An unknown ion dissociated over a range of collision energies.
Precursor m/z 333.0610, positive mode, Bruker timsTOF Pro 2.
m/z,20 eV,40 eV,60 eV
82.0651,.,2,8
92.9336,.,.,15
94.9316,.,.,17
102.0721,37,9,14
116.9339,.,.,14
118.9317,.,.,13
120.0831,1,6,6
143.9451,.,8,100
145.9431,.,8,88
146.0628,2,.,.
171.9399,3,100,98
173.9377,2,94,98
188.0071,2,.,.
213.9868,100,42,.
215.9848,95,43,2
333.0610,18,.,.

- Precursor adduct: [M+H]+
- What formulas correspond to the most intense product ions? 102.0721 C5H9FN+
- What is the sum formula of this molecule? C13H18BrFN2O2
- Identify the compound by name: [(2S,4S)-1-[4-bromo-1-(propan-2-yl)-1H-pyrrole-2-carbonyl]-4-fluoropyrrolidin-2-yl]methanol
- Deduced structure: CC(C)n1cc(Br)cc1C(=O)N1CC(F)CC1CO
